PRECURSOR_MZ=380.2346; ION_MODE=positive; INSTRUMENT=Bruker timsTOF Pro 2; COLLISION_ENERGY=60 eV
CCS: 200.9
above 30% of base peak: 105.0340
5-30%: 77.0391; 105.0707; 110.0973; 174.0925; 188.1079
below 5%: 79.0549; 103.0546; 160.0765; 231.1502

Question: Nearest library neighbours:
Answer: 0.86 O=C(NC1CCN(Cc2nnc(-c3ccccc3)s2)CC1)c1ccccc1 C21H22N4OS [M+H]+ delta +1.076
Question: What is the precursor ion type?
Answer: [M+H]+
Question: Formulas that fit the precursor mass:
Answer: C23H29N3O2 (+3.6 ppm), C20H33ClF3N (+5.2 ppm), C13H33N9S2 (-7.1 ppm), C17H34ClN3O4 (+9.3 ppm), C18H38NO3PS (-9.7 ppm); 36 CHNOPSFCl formulas within 10 ppm
Question: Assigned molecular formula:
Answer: C23H29N3O2
Question: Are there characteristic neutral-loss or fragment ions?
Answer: 105.0340 = benzoyl, 77.0391 = phenyl
Question: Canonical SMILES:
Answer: CC(NC(=O)C(C)N1CCC(NC(=O)c2ccccc2)CC1)c1ccccc1
